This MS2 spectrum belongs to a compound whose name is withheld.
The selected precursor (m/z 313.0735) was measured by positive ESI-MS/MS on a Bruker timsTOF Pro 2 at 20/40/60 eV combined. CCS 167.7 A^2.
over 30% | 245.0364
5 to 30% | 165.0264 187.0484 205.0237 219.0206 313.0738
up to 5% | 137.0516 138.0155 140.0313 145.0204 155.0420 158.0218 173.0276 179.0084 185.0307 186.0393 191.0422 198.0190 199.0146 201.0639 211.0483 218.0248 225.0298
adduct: [M+H]+
formula: C13H11F3N4S
smiles: Cc1cc(C(F)(F)F)c(C#N)c(SCCn2ccnc2)n1
